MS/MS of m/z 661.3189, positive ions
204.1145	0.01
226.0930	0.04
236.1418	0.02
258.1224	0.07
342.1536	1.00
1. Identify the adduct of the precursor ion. [2M+Na]+
2. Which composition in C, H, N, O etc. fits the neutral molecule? C15H21N5O3
3. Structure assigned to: 6-ethyl-2-{[(2R,4R)-4-methoxy-2-(3-methyl-1,2,4-oxadiazol-5-yl)pyrrolidin-1-yl]methyl}pyrimidin-4-ol
4. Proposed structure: CCc1cc(O)nc(CN2CC(OC)CC2c2nc(C)no2)n1
5. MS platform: Bruker timsTOF Pro 2
6. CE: 20/40/60 eV combined
7. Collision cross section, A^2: 257.3
